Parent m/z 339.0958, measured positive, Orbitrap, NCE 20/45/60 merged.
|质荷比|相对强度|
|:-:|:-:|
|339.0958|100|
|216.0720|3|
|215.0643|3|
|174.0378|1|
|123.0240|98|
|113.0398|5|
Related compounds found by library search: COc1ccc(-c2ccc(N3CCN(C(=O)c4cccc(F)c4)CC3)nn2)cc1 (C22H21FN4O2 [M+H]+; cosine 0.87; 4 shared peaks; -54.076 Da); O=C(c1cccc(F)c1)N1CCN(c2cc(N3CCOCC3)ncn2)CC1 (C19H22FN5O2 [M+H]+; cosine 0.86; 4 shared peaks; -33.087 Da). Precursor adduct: [M+H]+. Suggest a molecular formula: C19H15FN2OS. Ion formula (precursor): C19H16FN2OS+. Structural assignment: Cc1nc(-c2ccc3c(c2)CCN3C(=O)c2ccc(F)cc2)cs1. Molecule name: 1-(4-FLUOROBENZOYL)-5-(2-METHYL-1,3-THIAZOL-4-YL)-2,3-DIHYDRO-1H-INDOLE.
